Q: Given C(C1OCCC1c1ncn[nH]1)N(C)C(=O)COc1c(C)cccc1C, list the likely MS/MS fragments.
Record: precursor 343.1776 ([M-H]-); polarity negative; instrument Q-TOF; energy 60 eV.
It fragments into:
```text
92.0249 | 3 "C4H2N3-";
92.0489 | 7 "C6H6N-";
94.0386 | 31;
95.0484 | 3 "C6H7O-";
106.0406 | 8 "C5H4N3-";
107.0479 | 9;
108.0546 | 38 "C5H6N3-";
120.0558 | 14 "C6H6N3-";
121.0650 | 100 "C8H9O-";
135.0678 | 8 "C6H7N4-";
148.0494 | 6 "C7H6N3O-";
151.0579 | 7;
151.0944 | 7;
151.0982 | 3 "C7H11N4-";
179.0915 | 2 "C8H11N4O-";
181.1080 | 11 "C8H13N4O-"
```
Collision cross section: 191.9
